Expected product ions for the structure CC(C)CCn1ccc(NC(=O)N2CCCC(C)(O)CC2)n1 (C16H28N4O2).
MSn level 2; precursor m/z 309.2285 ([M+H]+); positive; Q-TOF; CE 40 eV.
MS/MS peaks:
Intense (>30%)	180.1139 [C9H14N3O+], 112.1132 [C7H14N+], 110.0360 [C4H4N3O+], 95.0868 [C7H11+]
Moderate (5-30%)	154.1346 [C8H16N3+], 83.0868 [C6H11+], 70.0665 [C4H8N+]
Faint (<5%)	197.1405 [C9H17N4O+]
